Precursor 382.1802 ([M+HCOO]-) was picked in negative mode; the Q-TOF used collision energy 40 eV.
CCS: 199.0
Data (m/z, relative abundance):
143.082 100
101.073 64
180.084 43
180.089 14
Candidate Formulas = C17H27N3O2S (-1.2 ppm), C10H27N9S2 (-3.2 ppm), C17H24FN3O3 (+5.4 ppm), C9H23F4N7O2 (-8.7 ppm); 31 CHNOPSFCl formulas within 10 ppm
Formula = C17H27N3O2S
Name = N-[2-(4-cyclohexyl-1,3-thiazol-2-yl)ethyl]-2-acetamido-2-methylpropanamide
Smiles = CC(=O)NC(C)(C)C(=O)NCCc1nc(C2CCCCC2)cs1
